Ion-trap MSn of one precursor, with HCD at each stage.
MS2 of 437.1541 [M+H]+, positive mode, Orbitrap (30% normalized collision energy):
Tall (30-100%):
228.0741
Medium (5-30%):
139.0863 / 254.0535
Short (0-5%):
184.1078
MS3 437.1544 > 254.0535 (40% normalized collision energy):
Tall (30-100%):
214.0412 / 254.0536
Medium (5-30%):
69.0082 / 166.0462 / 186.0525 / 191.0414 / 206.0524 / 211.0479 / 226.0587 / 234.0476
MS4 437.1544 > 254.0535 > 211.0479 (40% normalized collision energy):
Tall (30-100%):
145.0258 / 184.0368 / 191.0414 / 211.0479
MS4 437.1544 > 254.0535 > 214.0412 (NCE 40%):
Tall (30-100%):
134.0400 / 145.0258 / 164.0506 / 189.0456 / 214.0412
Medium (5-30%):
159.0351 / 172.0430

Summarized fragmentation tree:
C19H20F3N6O3+ -(C8H13N3O2)-> C11H7F3N3O+ -(CHNO)-> C10H6F3N2+
C19H20F3N6O3+ -(C8H13N3O2)-> C11H7F3N3O+ -(F2H2)-> C11H5FN3O+
{"formula": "C19H19F3N6O3", "smiles": "O=C(NCC1CCCC12NC(=O)NC2=O)Nc1ccn(-c2cccc(C(F)(F)F)c2)n1"}
